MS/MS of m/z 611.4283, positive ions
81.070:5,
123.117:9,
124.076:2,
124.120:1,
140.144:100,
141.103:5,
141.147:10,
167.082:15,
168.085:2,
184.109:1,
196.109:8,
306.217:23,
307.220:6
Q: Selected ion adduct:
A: [2M+H]+
Q: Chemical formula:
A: C17H27N3O2
Q: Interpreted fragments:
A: 306.217 C17H28N3O2+; 167.082 C8H11N2O2+; 140.144 C9H18N+
Q: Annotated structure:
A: Cc1noc(C)c1CCNC(=O)NC1CC1C1CCCCC1
Q: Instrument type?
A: Bruker timsTOF Pro 2
Q: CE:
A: 40 eV
Q: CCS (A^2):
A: 254.9
